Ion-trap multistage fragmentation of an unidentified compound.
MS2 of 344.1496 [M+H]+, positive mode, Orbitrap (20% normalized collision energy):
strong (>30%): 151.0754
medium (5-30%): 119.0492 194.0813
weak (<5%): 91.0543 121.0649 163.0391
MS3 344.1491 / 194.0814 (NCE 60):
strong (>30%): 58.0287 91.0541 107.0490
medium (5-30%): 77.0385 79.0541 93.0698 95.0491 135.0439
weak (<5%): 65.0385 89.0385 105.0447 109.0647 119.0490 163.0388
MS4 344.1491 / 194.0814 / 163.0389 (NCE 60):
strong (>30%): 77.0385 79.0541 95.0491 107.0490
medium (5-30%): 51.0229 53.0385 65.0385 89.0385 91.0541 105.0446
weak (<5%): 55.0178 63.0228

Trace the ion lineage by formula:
C19H22NO5+, minus C9H10O2 gives C10H12NO3+, minus CH5N gives C9H7O3+
Formula: C19H21NO5
Smiles: COc1ccc(C(CO)N(C)C(=O)c2cc(C(=O)O)ccc2C)cc1
